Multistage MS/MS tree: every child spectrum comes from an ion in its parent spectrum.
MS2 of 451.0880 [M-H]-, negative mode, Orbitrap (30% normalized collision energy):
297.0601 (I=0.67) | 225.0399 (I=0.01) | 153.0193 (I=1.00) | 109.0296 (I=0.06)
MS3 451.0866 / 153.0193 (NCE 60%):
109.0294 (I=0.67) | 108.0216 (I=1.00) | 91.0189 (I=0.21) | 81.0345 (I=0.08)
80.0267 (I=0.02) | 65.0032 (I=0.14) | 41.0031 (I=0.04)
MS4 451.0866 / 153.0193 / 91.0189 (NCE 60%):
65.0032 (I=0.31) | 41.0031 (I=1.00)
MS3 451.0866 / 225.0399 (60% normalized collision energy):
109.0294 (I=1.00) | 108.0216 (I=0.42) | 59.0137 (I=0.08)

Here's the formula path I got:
C20H19O12-, minus C13H14O8 gives C7H5O4-, minus CH2O3 gives C6H3O-
C20H19O12-, minus C10H10O6 gives C10H9O6-
formula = C20H20O12
class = Benzoic acids and derivatives
smiles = O=C(OCC1OC(OC(=O)c2ccc(O)c(O)c2)C(O)C(O)C1O)c1ccc(O)c(O)c1
name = [(2R,3S,4S,5R,6S)-6-(3,4-dihydroxybenzoyl)oxy-3,4,5-trihydroxyoxan-2-yl]methyl 3,4-dihydroxybenzoate
